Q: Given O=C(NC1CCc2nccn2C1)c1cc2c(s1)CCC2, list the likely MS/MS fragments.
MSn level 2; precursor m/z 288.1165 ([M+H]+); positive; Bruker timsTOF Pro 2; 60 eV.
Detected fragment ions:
+++ >30%:
151.022
++ 5-30%:
77.039, 79.054, 81.045, 82.053, 95.061, 106.053, 119.061, 121.077, 123.027, 153.019
